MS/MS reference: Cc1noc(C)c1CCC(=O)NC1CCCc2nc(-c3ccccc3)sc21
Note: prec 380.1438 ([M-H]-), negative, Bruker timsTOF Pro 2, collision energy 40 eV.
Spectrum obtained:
HIGH, >30%: 83.050 [C5H7O-], 106.066 [C7H8N-], 124.077 [C7H10NO-], 167.083 [C8H11N2O2-]
MID, 5-30%: 96.046 [C5H6NO-], 97.066 [C6H9O-], 108.046 [C6H6NO-], 109.029, 125.074, 134.060 [C8H8NO-], 136.023 [C7H6NS-], 212.051, 212.057, 229.078, 229.084, 380.144 [C21H22N3O2S-]
CCS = 197.4
